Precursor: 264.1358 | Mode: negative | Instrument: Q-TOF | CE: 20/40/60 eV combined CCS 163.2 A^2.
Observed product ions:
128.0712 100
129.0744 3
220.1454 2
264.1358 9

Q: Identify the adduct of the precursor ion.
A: [M-H]-
Q: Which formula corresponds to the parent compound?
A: C13H19N3O3
Q: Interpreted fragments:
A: 128.0712 C6H10NO2-
Q: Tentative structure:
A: c1(CC(=O)N2CCCCC2C(=O)O)cnn(CC)c1
